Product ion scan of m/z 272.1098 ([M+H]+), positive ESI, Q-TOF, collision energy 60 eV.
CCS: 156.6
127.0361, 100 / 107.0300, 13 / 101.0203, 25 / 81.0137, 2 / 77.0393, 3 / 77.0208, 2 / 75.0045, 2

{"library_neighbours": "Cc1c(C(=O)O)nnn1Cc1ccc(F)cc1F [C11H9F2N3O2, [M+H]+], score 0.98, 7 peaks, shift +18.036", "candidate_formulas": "C8H13N7O4 (-1.4 ppm), C13H15F2NO3 (+1.9 ppm), C9H22NO4PS (+6.7 ppm), C6H12F3N7O2 (+7.6 ppm), C6H18FN7S2 (-8.8 ppm); 22 CHNOPSFCl formulas within 10 ppm", "formula": "C13H15F2NO3", "fragments": "127.0361 C7H5F2+", "rdbe": "6", "name": "3-{N-[(3,4-difluorophenyl)methyl]propanamido}propanoic acid", "smiles": "CCC(=O)N(CCC(=O)O)Cc1ccc(F)c(F)c1"}
